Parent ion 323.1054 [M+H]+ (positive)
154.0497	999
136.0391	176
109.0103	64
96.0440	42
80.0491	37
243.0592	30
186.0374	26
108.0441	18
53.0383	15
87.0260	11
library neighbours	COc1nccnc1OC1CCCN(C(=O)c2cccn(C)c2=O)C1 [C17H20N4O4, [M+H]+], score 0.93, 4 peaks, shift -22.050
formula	C15H18N2O4S
fragments	136.0391 C7H6NO2+, 109.0103 C6H5S+, 96.0440 C5H6NO+
smiles	Cn1cccc(C(=O)NCC(OCCO)c2cccs2)c1=O
instrument	Orbitrap ID-X
collision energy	60% (normalized)
